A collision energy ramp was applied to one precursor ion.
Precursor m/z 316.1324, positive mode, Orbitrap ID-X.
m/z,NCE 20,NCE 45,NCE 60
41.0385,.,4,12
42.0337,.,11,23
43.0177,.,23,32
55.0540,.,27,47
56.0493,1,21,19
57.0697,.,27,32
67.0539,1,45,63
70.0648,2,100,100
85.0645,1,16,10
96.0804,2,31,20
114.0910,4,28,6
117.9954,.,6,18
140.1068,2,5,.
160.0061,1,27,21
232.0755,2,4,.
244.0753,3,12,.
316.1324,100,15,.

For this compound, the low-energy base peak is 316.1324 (C13H22N3O4S+) and the high-energy base peak is 70.0648 (C4H8N+).
Q: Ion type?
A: [M+H]+
Q: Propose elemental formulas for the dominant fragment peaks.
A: 244.0753 C9H14N3O3S+, 160.0061 C5H6NO3S+, 117.9954 C3H4NO2S+, 114.0910 C6H12NO+, 96.0804 C6H10N+, 85.0645 C5H9O+, 70.0648 C4H8N+, 67.0539 C5H7+
Q: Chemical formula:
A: C13H21N3O4S
Q: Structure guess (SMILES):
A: o1nc(C)c(S(=O)(=O)NC2CN(C3CCOCC3)C2)c1C
